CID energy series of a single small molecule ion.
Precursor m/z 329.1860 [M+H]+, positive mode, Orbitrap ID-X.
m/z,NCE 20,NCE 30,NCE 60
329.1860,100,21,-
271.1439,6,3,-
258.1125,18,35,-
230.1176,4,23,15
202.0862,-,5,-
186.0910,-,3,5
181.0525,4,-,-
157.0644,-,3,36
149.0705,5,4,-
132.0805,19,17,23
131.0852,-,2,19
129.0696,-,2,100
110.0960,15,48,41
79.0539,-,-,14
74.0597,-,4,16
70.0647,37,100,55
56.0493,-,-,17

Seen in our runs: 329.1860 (C19H25N2O3+) tops the low-energy scan, 129.0696 (C10H9+) tops the high-energy scan.
1. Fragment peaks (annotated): 258.1125 C15H16NO3+, 230.1176 C14H16NO2+, 157.0644 C11H9O+, 132.0805 C9H10N+, 131.0852 C10H11+, 129.0696 C10H9+, 110.0960 C7H12N+, 79.0539 C6H7+
2. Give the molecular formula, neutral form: C19H24N2O3
3. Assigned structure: CN(CC(O)CN1C(=O)CC2(CCc3ccccc32)C1=O)C1CC1
